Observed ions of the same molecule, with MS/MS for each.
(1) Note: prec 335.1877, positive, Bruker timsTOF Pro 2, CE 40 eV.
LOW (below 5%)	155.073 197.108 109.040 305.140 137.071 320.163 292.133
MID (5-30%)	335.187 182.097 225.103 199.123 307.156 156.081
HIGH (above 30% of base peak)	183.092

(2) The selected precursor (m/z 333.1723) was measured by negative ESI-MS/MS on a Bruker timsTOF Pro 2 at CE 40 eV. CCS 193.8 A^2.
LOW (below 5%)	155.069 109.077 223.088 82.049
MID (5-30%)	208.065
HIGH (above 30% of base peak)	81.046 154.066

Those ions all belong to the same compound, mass 334.1804 from 335.1877 as [M+H]+, 334.1796 from 333.1723 as [M-H]-.
What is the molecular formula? C20H22N4O
MS2 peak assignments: from the [M+H]+ precursor, 307.156 C18H19N4O+; 225.103 C14H13N2O+; 199.123 C13H15N2+; 183.092 C12H11N2+; 182.097 C13H12N+
Inferred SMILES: CCn1nc(C)cc1C(=O)NC(C)c1ccc(-c2ccncc2)cc1
